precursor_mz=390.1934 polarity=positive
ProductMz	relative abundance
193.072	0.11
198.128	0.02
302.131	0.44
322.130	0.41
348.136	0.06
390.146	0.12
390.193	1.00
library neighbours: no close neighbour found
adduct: [M+H]+
candidate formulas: C18H32Cl2F3N (-0.7 ppm), C19H32FNO2S2 (+0.7 ppm), C16H28ClF4N3O (+1.1 ppm), C22H23N5O2 (+2.4 ppm), C17H29FN3O4P (-4.7 ppm); 39 CHNOPSFCl formulas within 5 ppm
formula: C22H23N5O2
class: Indoles and derivatives / Pyrroloindoles
smiles: C=CC(C)(C)C12CC3C(=O)NC(=Cc4cnc[nH]4)C(=O)N3C1Nc1ccccc12
name: Roquefortine C
reported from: Penicillium roqueforti, Penicillium solitum, Penicillium oxalicum and 9 more
instrument: Orbitrap ID-X
collision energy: 20% (normalized)
